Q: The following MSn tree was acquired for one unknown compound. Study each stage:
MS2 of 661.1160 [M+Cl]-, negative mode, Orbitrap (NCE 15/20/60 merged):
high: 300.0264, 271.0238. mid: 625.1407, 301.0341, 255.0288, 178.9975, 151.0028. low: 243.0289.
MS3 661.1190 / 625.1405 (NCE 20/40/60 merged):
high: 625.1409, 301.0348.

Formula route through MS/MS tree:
C27H30ClO17-, minus ClH gives C27H29O17-
Based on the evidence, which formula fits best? C27H30O17
Structure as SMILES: O=c1c(OC2OC(COC3OC(CO)C(O)C(O)C3O)C(O)C(O)C2O)c(-c2ccc(O)c(O)c2)oc2cc(O)cc(O)c12
Exam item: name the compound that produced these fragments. Quercetin 3-gentiobioside
